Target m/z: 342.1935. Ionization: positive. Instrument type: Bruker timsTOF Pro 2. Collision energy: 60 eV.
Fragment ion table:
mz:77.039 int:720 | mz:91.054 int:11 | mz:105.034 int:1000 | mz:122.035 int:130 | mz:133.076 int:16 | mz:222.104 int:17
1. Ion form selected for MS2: [M+H]+
2. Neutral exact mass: 341.1852
3. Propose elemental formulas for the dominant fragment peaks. 122.035 C5H4N3O+; 105.034 C7H5O+; 77.039 C6H5+
4. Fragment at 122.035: C5H4N3O+
5. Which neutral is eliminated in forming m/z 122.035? C13H20N2O
6. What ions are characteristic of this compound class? 105.034 = benzoyl, 77.039 = phenyl
7. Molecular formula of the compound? C18H23N5O2
8. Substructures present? amide; urea; benzene ring; piperidine; pyrazole
9. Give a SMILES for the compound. C1C(c2n[nH]cc2NC(=O)c2ccccc2)CCCN1C(=O)NCC
